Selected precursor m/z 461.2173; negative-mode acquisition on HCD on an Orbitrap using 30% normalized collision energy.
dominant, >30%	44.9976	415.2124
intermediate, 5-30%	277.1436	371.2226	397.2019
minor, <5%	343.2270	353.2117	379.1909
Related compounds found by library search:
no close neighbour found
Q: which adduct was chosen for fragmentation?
[M+HCOO]-
Possible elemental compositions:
C18H33N4O5P (+0.6 ppm), C24H32O6 (-1.9 ppm), C15H31F3N6O2S (+2.3 ppm), C17H37O9P (+3.8 ppm), C25H36OS2 (-4.0 ppm); 51 CHNOPSFCl formulas within 5 ppm
So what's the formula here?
C24H32O6
Fragment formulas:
415.2124 C24H31O6-, 397.2019 C24H29O5-, 277.1436 C16H21O4-
Biosynthetic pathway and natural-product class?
Terpenoids; Steroids; Bufadienolides
SMILES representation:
C12CCC3CC(O)CCC3(C)C1C(=O)C(O)C1(C)C(c3ccc(=O)oc3)CCC21O
It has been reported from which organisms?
Bufo gargarizans, Bufo bufo
